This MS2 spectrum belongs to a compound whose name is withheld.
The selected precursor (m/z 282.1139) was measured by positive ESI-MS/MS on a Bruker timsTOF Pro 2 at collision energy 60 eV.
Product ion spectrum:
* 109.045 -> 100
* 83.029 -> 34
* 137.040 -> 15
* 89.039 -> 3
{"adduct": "[M+H]+", "formula": "C14H16FNO4", "smiles": "Cc1cc(F)ccc1C(=O)N1CCC(O)(C(=O)O)CC1"}
